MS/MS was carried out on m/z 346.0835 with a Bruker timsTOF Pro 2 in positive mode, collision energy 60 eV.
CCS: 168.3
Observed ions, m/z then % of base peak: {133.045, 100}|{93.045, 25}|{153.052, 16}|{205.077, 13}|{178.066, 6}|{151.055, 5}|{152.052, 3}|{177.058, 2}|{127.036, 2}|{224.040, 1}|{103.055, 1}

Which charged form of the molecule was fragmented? [M+H]+
Which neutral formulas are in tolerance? C16H12FN3O5 (+0.4 ppm), C14H14F3N3O2S (+1.0 ppm), C13H25Cl2NOS2 (+2.2 ppm), C10H19NO10S (+9.4 ppm), C9H12ClF4N7O (+9.9 ppm); 95 CHNOPSFCl formulas within 10 ppm
Which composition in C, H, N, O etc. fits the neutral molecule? C14H14F3N3O2S
Connectivity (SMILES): CC(Nc1ncccc1S(N)(=O)=O)c1ccccc1C(F)(F)F
Name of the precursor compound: 2-({1-[2-(trifluoromethyl)phenyl]ethyl}amino)pyridine-3-sulfonamide
